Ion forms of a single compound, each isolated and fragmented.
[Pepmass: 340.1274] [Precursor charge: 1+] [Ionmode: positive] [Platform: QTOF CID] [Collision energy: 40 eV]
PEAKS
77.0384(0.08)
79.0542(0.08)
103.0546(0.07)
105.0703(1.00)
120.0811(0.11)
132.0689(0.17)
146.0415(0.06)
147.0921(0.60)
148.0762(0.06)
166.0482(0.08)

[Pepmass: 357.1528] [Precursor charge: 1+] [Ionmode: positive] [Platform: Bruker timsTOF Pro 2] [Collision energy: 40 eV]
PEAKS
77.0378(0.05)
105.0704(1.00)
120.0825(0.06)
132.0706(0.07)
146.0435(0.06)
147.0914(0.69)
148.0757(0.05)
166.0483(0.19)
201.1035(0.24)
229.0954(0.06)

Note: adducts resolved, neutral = 339.1201 from 340.1274 as [M+H]+; 339.1190 from 357.1528 as [M+NH4]+.
Chemical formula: C16H16F3N3O2
Propose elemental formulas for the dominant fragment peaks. from the [M+H]+ precursor, 166.0482 C6H7F3NO+, 147.0921 C9H11N2+, 105.0703 C8H9+, 79.0542 C6H7+, 77.0384 C6H5+
Annotation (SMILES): Cc1ccc(Cc2noc(C3CC(=O)N(CC(F)(F)F)C3)n2)cc1
